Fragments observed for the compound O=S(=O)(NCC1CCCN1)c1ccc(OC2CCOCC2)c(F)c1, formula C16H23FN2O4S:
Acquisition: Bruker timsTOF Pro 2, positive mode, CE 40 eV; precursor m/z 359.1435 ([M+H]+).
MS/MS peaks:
strong (>30%): 84.0818 [C5H10N+] 275.0869 [C11H16FN2O3S+]
medium (5-30%): 174.9865 [C6H4FO3S+] 359.1449 [C16H24FN2O4S+]
weak (<5%): 70.0666 [C4H8N+] 111.0248 [C6H4FO+] 163.0544 258.0602 [C11H13FNO3S+]
